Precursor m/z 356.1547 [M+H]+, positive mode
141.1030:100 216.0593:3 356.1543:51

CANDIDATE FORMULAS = C10H23ClFN9S (+1.3 ppm), C17H23ClFN3O2 (+3.2 ppm), C12H23F2N5O3S (-4.3 ppm); 57 CHNOPSFCl formulas within 10 ppm
FORMULA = C17H23ClFN3O2
RDBE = 7
SMILES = O=C(NCC1CCCNC1)N1CCOC(c2ccc(F)c(Cl)c2)C1
INSTRUMENT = Bruker timsTOF Pro 2
COLLISION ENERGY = 20 eV
CCS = 174.6
